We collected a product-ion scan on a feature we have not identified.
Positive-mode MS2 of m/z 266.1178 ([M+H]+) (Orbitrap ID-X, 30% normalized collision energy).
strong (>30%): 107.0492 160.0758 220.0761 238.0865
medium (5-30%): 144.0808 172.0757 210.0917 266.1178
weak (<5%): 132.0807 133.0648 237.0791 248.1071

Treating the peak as [M+H]+ leaves a neutral of 266.1178 - 1.0073 = 265.1105 Da.
My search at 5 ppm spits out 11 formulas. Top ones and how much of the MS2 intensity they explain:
C9H17ClFN5O -0.2 ppm, 77%
C8H17FN5O2P +0.5 ppm, 100%
C17H15NO2 +0.9 ppm, 100%
C7H13F2N7O2 +2.4 ppm, 100%
Tie-break: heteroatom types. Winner C17H15NO2 (+0.9 ppm, RDBE 11); runner-up C7H13F2N7O2 needs more element kinds.
Fragments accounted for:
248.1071 C17H14NO+, loss of water (H2O)
238.0865 C15H12NO2+, loss of ethylene (C2H4)
220.0761 C15H10NO+, loss of ethanol (C2H6O)
210.0917 C14H12NO+, loss of C3H4O
172.0757 C11H10NO+, loss of C6H6O
160.0758 C10H10NO+, loss of C7H6O
144.0808 C10H10N+, loss of C7H6O2
133.0648 C9H9O+, loss of C8H7NO
107.0492 C7H7O+, loss of C10H9NO
Structure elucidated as CCOc1ccccc1C=C1C(=O)Nc2ccccc21; its formula is C17H15NO2.
